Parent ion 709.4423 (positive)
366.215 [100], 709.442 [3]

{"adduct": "[2M+Na]+", "formula": "C20H29N3O2", "fragments": "366.215 C20H29N3NaO2+", "instrument": "Bruker timsTOF Pro 2", "collision_energy": "20 eV", "ccs": "265.8"}
